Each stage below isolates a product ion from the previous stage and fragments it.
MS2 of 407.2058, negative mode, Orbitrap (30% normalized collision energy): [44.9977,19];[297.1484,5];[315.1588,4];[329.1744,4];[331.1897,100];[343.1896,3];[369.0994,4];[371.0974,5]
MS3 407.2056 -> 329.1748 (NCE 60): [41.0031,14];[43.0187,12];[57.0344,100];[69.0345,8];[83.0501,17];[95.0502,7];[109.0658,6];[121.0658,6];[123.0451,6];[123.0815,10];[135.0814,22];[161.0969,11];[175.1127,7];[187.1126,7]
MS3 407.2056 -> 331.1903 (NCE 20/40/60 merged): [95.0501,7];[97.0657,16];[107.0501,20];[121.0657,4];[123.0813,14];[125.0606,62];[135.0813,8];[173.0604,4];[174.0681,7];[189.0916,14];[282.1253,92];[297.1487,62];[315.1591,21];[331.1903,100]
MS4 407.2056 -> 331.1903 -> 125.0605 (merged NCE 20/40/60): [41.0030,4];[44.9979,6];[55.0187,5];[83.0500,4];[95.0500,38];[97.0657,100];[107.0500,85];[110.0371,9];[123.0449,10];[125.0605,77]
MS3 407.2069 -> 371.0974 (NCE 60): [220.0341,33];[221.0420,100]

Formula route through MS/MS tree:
C22H31O7- -(C2H6O3)-> C20H25O4-
C22H31O7- -(C2H4O3)-> C20H27O4- -(C13H18O2)-> C7H9O2-
adduct: [M+HCOO]-
formula: C21H30O5
smiles: CC12CCC(=O)C=C1CCC1C2C(O)CC2(C)C1CCC2(O)C(=O)CO
name: hydrocortisone
